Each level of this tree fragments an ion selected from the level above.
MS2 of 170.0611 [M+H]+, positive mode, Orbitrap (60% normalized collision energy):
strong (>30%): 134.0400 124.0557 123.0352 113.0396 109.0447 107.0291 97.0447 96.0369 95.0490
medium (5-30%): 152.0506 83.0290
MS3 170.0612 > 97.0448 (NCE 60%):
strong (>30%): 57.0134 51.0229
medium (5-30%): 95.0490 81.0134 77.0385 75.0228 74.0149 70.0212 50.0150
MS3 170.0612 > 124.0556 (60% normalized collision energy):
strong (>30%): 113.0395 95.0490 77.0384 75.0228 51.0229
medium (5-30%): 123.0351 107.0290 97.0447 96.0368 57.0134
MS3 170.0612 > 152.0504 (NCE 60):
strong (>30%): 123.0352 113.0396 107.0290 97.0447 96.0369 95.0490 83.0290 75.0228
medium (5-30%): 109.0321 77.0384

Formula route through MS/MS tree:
C8H9FNO2+ -(C2H3NO2)-> C6H6F+
C8H9FNO2+ -(CH2O2)-> C7H7FN+
C8H9FNO2+ -(H2O)-> C8H7FNO+
1. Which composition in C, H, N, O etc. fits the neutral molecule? C8H8FNO2
2. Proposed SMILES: CNc1ccc(F)cc1C(=O)O
